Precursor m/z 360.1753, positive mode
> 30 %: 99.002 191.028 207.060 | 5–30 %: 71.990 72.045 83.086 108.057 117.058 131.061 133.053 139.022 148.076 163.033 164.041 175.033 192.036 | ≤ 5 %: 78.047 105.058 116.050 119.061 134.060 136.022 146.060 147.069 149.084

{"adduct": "[M+H]+", "candidate_formulas": "C19H25N3O2S (+3.6 ppm), C13H28Cl2FN5O (+7.0 ppm), C24H25NS (-7.6 ppm); 63 CHNOPSFCl formulas within 10 ppm", "formula": "C19H25N3O2S", "precursor_ion": "C19H26N3O2S+", "smiles": "COc1cccc(-n2ccnc2SCCC(=O)NC2CCCCC2)c1", "instrument": "Bruker timsTOF Pro 2", "collision_energy": "60 eV", "ccs": "195.1"}
